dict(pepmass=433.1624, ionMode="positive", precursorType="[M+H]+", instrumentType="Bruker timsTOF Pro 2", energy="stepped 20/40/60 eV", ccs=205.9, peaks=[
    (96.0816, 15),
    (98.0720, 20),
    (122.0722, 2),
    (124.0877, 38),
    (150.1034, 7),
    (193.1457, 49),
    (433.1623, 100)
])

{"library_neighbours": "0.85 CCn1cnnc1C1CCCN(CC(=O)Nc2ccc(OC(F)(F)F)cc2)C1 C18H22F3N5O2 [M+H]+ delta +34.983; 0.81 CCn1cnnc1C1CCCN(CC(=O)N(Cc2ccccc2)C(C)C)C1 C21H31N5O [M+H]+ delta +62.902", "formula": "C20H22F2N6OS", "name": "N-[4-(3,4-difluorophenyl)-1,3-thiazol-2-yl]-2-[4-(1-methyl-1H-imidazol-2-yl)piperazin-1-yl]propanamide", "smiles": "c1(-c2csc(NC(=O)C(C)N3CCN(c4nccn4C)CC3)n2)ccc(F)c(F)c1"}
